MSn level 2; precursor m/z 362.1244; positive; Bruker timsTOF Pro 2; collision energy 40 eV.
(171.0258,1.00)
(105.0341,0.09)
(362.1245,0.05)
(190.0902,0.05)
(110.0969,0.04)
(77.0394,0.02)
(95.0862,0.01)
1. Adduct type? [M+H]+
2. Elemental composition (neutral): C16H21F2NO4S
3. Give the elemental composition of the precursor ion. C16H22F2NO4S+
4. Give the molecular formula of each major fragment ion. 190.0902 C8H16NO2S+, 110.0969 C7H12N+, 105.0341 C7H5O+
5. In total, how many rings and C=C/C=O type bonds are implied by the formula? 6
6. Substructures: sulfone, tertiary amine, benzene ring, piperidine
7. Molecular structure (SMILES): C1(CCS(C)(=O)=O)CCCCN1Cc1cccc2c1OC(F)(F)O2
